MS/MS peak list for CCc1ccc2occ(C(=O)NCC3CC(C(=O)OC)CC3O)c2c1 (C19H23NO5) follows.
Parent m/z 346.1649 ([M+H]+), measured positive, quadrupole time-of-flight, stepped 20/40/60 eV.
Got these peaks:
ABUNDANT [over 30%]: 173.061 [C11H9O2+]
LESS ABUNDANT [5 to 30%]: 115.055 [C9H7+], 130.042 [C9H6O+], 190.087 [C11H12NO2+], 328.155 [C19H22NO4+]
LOW ABUNDANCE [up to 5%]: 79.055 [C6H7+], 91.055 [C7H7+], 117.070 [C9H9+], 158.037 [C10H6O2+], 268.134 [C17H18NO2+], 346.166 [C19H24NO5+]
